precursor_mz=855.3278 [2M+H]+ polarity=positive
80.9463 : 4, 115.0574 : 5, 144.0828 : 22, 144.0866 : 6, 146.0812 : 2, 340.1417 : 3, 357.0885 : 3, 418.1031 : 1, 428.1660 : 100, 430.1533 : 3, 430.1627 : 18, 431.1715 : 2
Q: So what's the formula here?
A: C19H29N3O4S2
Q: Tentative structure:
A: Cc1ccc(NC(=O)CN2CCSCCC2C)cc1S(=O)(=O)N1CCOCC1
Q: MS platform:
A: Bruker timsTOF Pro 2
Q: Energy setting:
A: 60 eV
Q: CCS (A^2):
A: 283.9
